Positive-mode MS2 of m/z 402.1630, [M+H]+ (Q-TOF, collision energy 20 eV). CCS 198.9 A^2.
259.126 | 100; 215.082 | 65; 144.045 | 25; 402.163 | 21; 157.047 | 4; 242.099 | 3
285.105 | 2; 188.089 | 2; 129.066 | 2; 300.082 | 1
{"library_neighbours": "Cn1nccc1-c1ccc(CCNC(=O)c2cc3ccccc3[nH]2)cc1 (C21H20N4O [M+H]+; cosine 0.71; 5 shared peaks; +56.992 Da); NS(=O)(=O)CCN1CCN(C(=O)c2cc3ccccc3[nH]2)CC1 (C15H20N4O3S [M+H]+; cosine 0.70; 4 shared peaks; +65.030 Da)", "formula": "C21H21F2N3O3", "fragments": "259.126 C12H17F2N2O2+; 242.099 C12H14F2NO2+; 157.047 C8H7F2O+", "groups": "amide, benzene ring, indole", "smiles": "CN(Cc1ccc(OC(F)F)cc1)C(=O)CCNC(=O)c1c[nH]c2ccccc12"}
